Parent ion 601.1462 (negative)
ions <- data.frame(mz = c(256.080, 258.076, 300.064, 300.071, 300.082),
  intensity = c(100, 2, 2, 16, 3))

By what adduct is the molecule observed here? [2M-H]-. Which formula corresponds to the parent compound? C16H15NO3S. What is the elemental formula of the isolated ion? C32H29N2O6S2-. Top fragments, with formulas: 300.071 C16H14NO3S-; 256.080 C15H14NOS-. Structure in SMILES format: Cc1ccc(C(=O)N2CCC(C(=O)O)c3ccccc32)s1. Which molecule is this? 1-(5-methylthiophene-2-carbonyl)-1,2,3,4-tetrahydroquinoline-4-carboxylic acid. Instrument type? Bruker timsTOF Pro 2. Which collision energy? 20 eV. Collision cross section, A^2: 233.5.
